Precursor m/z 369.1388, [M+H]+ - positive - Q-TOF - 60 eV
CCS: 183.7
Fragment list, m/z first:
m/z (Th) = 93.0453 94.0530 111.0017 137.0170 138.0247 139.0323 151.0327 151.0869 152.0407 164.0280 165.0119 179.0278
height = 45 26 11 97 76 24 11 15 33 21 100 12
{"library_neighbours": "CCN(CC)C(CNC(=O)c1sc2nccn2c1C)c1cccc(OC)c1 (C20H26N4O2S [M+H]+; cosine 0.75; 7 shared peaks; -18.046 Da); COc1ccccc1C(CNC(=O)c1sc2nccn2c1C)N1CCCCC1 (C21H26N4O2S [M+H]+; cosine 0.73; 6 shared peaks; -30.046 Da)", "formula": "C19H20N4O2S", "smiles": "Cc1c(C(=O)N2CCCNC(=O)C2Cc2ccccc2)sc2nccn12"}
